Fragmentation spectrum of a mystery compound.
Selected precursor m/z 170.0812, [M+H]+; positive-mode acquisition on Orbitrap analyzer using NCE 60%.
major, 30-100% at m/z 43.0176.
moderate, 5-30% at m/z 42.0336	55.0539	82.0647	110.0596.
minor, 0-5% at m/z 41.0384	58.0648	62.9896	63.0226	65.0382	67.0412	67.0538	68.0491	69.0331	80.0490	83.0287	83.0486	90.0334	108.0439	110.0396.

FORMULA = C8H11NO3
SMILES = Cc1noc(C)c1C(C)C(=O)O
